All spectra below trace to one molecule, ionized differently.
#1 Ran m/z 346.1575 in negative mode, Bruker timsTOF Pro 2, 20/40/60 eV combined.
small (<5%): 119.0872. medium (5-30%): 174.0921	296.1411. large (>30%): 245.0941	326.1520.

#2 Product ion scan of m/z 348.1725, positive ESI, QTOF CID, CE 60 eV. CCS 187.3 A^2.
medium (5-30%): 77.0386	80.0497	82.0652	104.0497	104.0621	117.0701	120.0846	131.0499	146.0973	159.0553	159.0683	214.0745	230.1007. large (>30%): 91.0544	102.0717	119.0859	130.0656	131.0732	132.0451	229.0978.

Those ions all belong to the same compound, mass 347.1648 from 346.1575 as [M-H]-, 347.1652 from 348.1725 as [M+H]+.
Molecular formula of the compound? C18H22FN3O3. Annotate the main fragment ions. from the [M+H]+ precursor, 132.0451 C5H7FNO2+, 119.0859 C9H11+, 102.0717 C5H9FN+, 91.0544 C7H7+, 82.0652 C5H8N+. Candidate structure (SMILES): CC(C)c1cccc(-n2cc(O)c(C(=O)N3CC(F)CC3CO)n2)c1.
